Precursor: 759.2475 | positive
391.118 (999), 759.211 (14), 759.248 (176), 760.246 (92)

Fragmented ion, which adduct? [2M+Na]+. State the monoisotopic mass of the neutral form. 368.1285. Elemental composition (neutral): C19H17FN4O3. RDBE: 13. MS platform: Bruker timsTOF Pro 2. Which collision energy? 20 eV. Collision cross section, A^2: 280.1.
